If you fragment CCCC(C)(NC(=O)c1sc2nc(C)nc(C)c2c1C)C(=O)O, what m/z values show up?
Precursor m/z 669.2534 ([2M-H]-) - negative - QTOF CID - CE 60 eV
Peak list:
[177.0493, 100] [C9H9N2S-] [188.0830, 2]
[290.1330, 11] [C15H20N3OS-]
CCS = 252.4
